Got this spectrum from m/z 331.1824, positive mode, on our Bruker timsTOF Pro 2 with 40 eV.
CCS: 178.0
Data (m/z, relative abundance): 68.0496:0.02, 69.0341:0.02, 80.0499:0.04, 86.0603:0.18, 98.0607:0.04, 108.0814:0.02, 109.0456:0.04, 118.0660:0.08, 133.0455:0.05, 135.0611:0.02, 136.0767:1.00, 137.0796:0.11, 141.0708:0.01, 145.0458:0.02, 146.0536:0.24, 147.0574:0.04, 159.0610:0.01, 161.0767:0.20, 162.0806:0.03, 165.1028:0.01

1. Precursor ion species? [M+H]+
2. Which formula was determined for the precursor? C19H24FN2O2+
3. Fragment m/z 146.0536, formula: C10H7F+
4. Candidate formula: C19H23FN2O2
5. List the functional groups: amide; benzene ring; aryl fluoride
6. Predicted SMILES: O=C(CCCn1cccc1)NCC1CCOC1c1ccc(F)cc1
